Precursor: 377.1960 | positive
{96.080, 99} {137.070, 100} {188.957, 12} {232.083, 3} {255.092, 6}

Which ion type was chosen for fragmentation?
[M+Na]+
Possible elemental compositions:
C15H29F3N4S (+0.8 ppm), C18H31N2O3P (-1.3 ppm), C20H26N4O2 (+3.4 ppm), C15H24F2N8 (-6.8 ppm); 36 CHNOPSFCl formulas within 10 ppm
Which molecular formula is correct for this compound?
C20H26N4O2
Major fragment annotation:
137.070 C7H9N2O+, 96.080 C6H10N+
Substructure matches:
amide, tertiary amine, benzene ring, piperidine
Molecule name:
2-[2-(5-cyclobutyl-1,3,4-oxadiazol-2-yl)piperidin-1-yl]-N-methyl-N-phenylacetamide
Annotated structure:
CN(C(=O)CN1CCCCC1c1nnc(C2CCC2)o1)c1ccccc1
Instrument:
Bruker timsTOF Pro 2
Energy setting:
40 eV
Collision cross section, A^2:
197.6
